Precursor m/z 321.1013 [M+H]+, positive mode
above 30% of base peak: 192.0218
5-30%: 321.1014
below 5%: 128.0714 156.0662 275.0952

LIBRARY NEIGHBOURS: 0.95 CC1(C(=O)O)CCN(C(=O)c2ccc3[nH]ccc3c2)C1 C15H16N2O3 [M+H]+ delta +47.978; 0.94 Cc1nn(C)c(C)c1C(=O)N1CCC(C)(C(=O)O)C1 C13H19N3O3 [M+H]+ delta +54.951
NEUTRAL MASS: 320.0928
FORMULA: C16H17ClN2O3
FRAGMENTS: 192.0218 C10H7ClNO+
SMILES: N1(C(=O)c2c(Cl)c3ccccc3n2C)CCC(C)(C(=O)O)C1
INSTRUMENT: Bruker timsTOF Pro 2
COLLISION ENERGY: 20 eV
